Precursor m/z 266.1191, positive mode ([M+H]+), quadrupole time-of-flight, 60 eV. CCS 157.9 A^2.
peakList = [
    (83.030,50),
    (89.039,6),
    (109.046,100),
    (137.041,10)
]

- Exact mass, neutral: 265.1114
- Elemental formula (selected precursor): C14H17FNO3+
- The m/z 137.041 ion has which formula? C8H6FO+
- Interpret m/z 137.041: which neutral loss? C6H11NO2
- Which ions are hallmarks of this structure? 109.046 = fluorobenzyl
- Write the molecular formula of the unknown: C14H16FNO3
- Which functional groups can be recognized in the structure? carboxylic acid, amide, benzene ring, aryl fluoride
- Proposed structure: Cc1ccc(C(=O)N(CC(=O)O)CC2CC2)cc1F
